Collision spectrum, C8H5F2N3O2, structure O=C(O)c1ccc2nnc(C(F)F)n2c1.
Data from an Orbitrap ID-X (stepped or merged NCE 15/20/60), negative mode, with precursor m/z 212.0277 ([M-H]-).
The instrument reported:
- big peaks [over 30%]: 168.0373
- mid-size peaks [5 to 30%]: 42.9985 74.0030 148.0311 212.0272
- small peaks [up to 5%]: 50.0031 76.0187 100.0187
